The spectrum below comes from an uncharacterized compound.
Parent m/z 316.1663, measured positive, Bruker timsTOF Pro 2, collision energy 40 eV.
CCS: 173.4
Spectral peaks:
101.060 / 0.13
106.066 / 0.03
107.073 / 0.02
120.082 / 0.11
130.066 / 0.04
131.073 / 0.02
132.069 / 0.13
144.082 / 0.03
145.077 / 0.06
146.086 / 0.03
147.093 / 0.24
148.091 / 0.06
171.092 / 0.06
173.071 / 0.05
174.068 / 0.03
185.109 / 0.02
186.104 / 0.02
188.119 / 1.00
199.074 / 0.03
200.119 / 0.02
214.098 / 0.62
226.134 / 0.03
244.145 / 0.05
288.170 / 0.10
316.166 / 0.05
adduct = [M+H]+
formula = C17H21N3O3
groups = amide; benzene ring; pyrazole
smiles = Cc1cc(NC(=O)C2OCCOC2C)n(-c2ccccc2C)n1
